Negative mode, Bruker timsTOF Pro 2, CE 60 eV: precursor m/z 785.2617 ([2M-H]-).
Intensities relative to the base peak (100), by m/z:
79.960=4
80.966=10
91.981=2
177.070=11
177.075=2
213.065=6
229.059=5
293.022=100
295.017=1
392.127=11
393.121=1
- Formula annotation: C16H22F3N3O3S
- Putative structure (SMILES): CC1CCN(S(=O)(=O)NCCNC(=O)c2ccc(C(F)(F)F)cc2)CC1
- Identity: N-(2-{[(4-methylpiperidin-1-yl)sulfonyl]amino}ethyl)-4-(trifluoromethyl)benzamide
